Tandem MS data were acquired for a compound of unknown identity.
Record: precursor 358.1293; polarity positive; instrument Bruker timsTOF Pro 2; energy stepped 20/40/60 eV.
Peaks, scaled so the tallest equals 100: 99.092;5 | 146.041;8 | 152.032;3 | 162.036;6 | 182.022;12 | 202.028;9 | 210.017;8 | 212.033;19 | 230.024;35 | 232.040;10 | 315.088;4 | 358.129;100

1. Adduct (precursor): [M+H]+
2. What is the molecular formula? C15H15F4N5O
3. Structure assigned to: 1-[1-(3-fluorophenyl)-5-(trifluoromethyl)-1H-1,2,3-triazole-4-carbonyl]-1,4-diazepane
4. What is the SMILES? O=C(c1nnn(-c2cccc(F)c2)c1C(F)(F)F)N1CCCNCC1
